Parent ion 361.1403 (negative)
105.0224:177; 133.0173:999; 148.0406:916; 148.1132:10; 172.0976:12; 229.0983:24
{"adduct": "[M-H]-", "formula": "C18H22N2O6", "fragments": "148.0406 C8H6NO2-; 133.0173 C7H3NO2-; 105.0224 C6H3NO-", "smiles": "COc1cc(C#N)ccc1OCC(=O)N(CCC(=O)O)C1CCOCC1", "instrument": "Bruker timsTOF Pro 2", "collision_energy": "stepped 20/40/60 eV", "ccs": "189.0"}
